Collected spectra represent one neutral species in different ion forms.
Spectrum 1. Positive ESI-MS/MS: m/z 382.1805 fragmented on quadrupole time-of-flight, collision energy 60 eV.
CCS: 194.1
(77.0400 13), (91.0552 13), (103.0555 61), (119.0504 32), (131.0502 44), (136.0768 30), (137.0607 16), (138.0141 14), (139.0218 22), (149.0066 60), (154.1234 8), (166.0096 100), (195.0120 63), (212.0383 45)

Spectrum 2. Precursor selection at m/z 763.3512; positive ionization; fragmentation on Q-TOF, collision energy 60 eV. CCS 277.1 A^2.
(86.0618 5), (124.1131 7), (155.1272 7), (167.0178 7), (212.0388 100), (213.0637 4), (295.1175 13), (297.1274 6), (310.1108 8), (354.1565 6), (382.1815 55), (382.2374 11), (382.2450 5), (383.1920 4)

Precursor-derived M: 381.1732 from 382.1805 as [M+H]+; 381.1720 from 763.3512 as [2M+H]+.
1. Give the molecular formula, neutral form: C18H27N3O4S
2. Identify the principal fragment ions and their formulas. from the [2M+H]+ precursor, 212.0388 C9H10NO3S+, 124.1131 C8H14N+, 86.0618 C4H8NO+
3. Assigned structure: Cc1cc(C(=O)N2CCC(N3CCOCC3)C2C)cc(S(N)(=O)=O)c1C
